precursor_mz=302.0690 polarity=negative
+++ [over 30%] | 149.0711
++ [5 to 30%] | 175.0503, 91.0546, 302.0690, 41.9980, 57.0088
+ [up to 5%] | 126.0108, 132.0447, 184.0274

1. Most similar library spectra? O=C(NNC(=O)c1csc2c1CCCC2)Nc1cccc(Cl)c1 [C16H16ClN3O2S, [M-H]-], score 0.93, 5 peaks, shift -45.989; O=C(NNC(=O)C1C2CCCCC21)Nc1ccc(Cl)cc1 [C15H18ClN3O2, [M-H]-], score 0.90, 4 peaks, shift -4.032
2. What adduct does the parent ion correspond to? [M-H]-
3. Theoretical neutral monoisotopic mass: 303.0775
4. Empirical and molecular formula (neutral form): C15H14ClN3O2
5. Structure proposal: O=C(Cc1ccccc1)NNC(=O)Nc1cccc(Cl)c1
6. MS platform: Orbitrap ID-X
7. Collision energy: merged NCE 15/20/30/60
